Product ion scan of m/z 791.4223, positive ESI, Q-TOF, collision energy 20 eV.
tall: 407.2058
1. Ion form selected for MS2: [2M+Na]+
2. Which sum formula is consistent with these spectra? C21H28N4O3
3. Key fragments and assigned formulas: 407.2058 C21H28N4NaO3+
